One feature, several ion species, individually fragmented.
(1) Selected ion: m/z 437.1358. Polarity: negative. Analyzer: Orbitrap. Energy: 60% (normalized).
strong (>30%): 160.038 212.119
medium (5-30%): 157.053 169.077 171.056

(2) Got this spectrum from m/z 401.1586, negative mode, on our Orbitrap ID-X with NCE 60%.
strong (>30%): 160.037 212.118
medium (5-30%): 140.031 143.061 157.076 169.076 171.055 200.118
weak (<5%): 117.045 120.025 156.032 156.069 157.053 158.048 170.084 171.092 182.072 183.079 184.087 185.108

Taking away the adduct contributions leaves 402.1664 from 437.1358 as [M+Cl]-, 402.1659 from 401.1586 as [M-H]-.
formula: C21H21F3N4O
fragments: from the [M+Cl]- precursor, 212.119 C13H14N3-, 169.077 C11H9N2-, 160.038 C7H5F3N-
smiles: O=C(CN1CCC(c2nc3ccccc3[nH]2)CC1)Nc1ccccc1C(F)(F)F
